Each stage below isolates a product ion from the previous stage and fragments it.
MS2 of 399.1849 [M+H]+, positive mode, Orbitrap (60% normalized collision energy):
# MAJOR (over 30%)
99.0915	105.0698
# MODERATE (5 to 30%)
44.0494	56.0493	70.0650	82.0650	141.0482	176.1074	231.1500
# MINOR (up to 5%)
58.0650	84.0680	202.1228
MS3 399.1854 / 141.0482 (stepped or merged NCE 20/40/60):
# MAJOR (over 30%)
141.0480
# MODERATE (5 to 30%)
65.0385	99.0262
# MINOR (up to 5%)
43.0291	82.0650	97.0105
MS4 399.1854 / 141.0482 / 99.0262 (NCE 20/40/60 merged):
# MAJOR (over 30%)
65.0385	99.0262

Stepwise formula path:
C21H27N4O2S+, minus C15H18N2O2 gives C6H9N2S+, minus CH2N2 gives C5H7S+
- From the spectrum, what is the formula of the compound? C21H26N4O2S
- Candidate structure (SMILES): C1CN(C(=O)Cc2ccc(C)cc2)CCN1CC(=O)Nc1nc2c(s1)CCC2
